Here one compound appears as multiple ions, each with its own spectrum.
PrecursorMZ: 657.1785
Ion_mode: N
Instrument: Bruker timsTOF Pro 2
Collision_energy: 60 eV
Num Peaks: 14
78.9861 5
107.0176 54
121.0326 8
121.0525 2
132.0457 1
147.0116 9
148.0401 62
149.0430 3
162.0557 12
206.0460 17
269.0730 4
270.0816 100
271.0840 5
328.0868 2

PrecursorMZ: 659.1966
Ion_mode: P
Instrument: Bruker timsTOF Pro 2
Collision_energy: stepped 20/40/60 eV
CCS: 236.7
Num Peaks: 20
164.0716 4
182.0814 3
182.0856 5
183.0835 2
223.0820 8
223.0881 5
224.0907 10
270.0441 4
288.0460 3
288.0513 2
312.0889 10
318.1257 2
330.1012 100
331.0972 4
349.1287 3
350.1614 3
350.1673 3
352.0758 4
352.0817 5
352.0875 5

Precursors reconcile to 329.0929 from 657.1785 as [2M-H]-; 329.0947 from 659.1966 as [2M+H]+.
Molecular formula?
C14H19NO6S
Determine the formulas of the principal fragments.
from the [2M-H]- precursor, 270.0816 C12H16NO4S-, 206.0460 C10H8NO4-, 162.0557 C9H8NO2-, 148.0401 C8H6NO2-, 107.0176 C3H7O2S-
Propose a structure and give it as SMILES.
Cc1cc(OCC(=O)O)ccc1NC(=O)CS(=O)(=O)C(C)C
